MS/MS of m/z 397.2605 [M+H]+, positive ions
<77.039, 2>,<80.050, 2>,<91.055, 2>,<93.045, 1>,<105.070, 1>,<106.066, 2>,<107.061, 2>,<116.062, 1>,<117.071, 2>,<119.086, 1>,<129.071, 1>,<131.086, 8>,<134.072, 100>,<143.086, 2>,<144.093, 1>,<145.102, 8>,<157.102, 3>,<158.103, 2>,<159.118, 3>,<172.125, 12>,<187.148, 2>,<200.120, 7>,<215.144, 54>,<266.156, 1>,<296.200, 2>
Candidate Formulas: C20H33FN4O3 (-1.1 ppm), C23H32N4O2 (+1.8 ppm), C20H38F2O3S (+5.7 ppm); 43 CHNOPSFCl formulas within 10 ppm
Formula: C23H32N4O2
Fragments: 215.144 C15H19O+; 172.125 C13H16+; 157.102 C12H13+; 145.102 C11H13+; 134.072 C7H8N3+; 131.086 C10H11+
Smiles: C(=O)(NC1CCc2nc(COC)nn2C1)c1ccc2c(c1)C(C)(C)CCC2(C)C
Instrument: Bruker timsTOF Pro 2
Collision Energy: 60 eV
Ccs: 211.3
